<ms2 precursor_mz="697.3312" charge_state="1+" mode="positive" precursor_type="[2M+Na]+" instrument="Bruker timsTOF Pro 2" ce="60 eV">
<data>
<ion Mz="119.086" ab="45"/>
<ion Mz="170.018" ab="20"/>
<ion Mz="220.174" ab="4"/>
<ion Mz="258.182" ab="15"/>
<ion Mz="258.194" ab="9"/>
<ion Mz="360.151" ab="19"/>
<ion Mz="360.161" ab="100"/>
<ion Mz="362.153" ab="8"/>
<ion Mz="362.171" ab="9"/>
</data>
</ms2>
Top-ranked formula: C18H27NO3S. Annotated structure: Cc1cccc(C)c1CN(CC1CCCO1)C1CCS(=O)(=O)C1.
